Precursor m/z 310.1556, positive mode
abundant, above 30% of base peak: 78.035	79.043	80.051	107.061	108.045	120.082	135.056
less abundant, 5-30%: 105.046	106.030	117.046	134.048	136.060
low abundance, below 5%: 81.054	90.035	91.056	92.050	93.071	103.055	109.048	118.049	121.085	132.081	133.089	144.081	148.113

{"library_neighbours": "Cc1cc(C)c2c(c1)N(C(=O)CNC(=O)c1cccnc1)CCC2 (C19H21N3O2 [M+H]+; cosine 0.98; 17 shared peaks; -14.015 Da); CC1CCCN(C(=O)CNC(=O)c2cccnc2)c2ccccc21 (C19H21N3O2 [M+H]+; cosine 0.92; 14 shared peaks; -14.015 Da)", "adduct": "[M+H]+", "formula": "C18H19N3O2", "fragments": "135.056 C7H7N2O+, 120.082 C8H10N+, 107.061 C6H7N2+, 79.043 C5H5N+, 78.035 C5H4N+", "smiles": "Cc1ccc2c(c1)N(C(=O)CNC(=O)c1cccnc1)CCC2", "instrument": "Bruker timsTOF Pro 2", "collision_energy": "60 eV", "ccs": "188.3"}
